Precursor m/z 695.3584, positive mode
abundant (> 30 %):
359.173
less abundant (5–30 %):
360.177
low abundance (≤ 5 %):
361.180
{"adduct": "[2M+Na]+", "formula": "C21H24N2O2", "fragments": "359.173 C21H24N2NaO2+", "smiles": "COc1ccc(C(NC(=O)CN2CCc3ccccc32)C2CC2)cc1", "instrument": "Bruker timsTOF Pro 2", "collision_energy": "40 eV", "ccs": "266.0"}
